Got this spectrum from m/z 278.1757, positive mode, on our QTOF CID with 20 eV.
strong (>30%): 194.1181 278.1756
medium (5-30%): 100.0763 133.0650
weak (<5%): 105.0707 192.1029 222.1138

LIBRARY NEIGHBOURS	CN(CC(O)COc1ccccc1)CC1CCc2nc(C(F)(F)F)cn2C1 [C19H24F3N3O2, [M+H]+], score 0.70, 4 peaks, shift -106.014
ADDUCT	[M+H]+
FORMULA	C16H23NO3
SMILES	OC(COc1ccccc1)CN1CCOCC1C1CC1
